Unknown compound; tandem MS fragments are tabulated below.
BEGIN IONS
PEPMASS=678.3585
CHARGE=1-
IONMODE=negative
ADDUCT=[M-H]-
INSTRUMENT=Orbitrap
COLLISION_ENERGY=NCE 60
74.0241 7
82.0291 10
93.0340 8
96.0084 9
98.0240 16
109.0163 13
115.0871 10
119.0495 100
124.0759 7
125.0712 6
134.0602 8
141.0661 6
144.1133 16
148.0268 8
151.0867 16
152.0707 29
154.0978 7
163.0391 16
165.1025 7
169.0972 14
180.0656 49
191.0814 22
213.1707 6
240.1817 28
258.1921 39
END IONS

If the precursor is [M-H]-, then M = 678.3585 + 1.0073 = 679.3658 Da.
Even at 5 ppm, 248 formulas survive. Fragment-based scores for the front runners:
C33H52Cl2FN9O +0.3 ppm, 100%
C31H53N9O4S2 -0.6 ppm, 100%
C30H49N9O9 +0.7 ppm, 100%
Rather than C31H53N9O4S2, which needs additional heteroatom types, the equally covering C30H49N9O9 is selected (+0.7 ppm, RDBE 11).
Interpretation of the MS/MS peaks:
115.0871 C5H11N2O-, loss of C25H37N7O8
96.0084 C4H2NO2-, loss of C26H46N8O7
93.0340 C6H5O-, loss of C24H43N9O8
74.0241 C2H4NO2-, loss of C28H44N8O7; glycinate
These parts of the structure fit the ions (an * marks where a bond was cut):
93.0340 *c1ccc(O)cc1
74.0241 *NC(*)C(=O)O
Chemical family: Organic acids and derivatives > Carboxylic acids and derivatives > Amino acids, peptides, and analogues
Answer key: Thymopentin (C30H49N9O9); SMILES CC(C)C(NC(=O)C(CC(=O)O)NC(=O)C(CCCCN)NC(=O)C(N)CCCN=C(N)N)C(=O)NC(Cc1ccc(O)cc1)C(=O)O
